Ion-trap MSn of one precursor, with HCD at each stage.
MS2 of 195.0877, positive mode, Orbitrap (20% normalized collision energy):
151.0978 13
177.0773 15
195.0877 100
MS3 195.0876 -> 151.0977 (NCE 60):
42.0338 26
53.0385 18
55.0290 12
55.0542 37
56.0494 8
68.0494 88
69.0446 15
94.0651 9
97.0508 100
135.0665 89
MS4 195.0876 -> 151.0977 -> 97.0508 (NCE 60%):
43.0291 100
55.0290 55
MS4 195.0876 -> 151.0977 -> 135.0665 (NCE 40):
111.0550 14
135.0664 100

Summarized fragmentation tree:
C8H11N4O2+ -(CO2)-> C7H11N4+ -(C4H6)-> C3H5N4+
C8H11N4O2+ -(CO2)-> C7H11N4+ -(CH4)-> C6H7N4+
Which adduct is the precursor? [M+H]+
Which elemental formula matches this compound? C8H10N4O2
Output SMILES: CC1=C(C(=O)O)Cn2ncnc2N1C
